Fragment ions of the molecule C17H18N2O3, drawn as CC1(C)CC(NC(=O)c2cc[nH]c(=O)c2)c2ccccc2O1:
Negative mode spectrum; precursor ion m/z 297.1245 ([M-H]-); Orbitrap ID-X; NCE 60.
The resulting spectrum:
41.9981; 15 "CNO-" | 92.0136; 9 "C5H2NO-" | 93.0340; 17 "C6H5O-" | 94.0293; 13 "C5H4NO-" | 118.0293; 10 "C7H4NO-" | 119.0245; 9 "C6H3N2O-" | 120.0449; 10 "C7H6NO-" | 137.0350; 9 "C6H5N2O2-" | 143.0496; 2 "C10H7O-" | 147.0194; 100 "C7H3N2O2-" | 198.0554; 4
